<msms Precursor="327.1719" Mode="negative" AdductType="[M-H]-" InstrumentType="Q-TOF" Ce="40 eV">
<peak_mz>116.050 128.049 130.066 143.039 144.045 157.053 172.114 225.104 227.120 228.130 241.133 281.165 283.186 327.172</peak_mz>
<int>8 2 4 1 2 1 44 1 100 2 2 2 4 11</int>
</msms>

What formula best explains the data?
C19H24N2O3
Top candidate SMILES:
CC(C)Cn1cc(C(=O)N2CCC(C(=O)O)CC2)c2ccccc21
